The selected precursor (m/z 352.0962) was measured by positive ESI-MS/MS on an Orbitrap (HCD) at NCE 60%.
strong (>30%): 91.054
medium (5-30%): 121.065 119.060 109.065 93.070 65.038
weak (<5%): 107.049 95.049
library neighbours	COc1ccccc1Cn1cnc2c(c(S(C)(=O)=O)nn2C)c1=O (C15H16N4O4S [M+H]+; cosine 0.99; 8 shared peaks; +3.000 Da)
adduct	[M+H]+
formula	C15H17N3O5S
precursor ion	C15H18N3O5S+
fragments	121.065 C8H9O+, 109.065 C7H9O+, 93.070 C7H9+, 91.054 C7H7+, 65.038 C5H5+
diagnostic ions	91.054 = benzyl/tropylium
smiles	COc1ccccc1CN(C1CC1)S(=O)(=O)c1[nH]ncc1C(=O)O
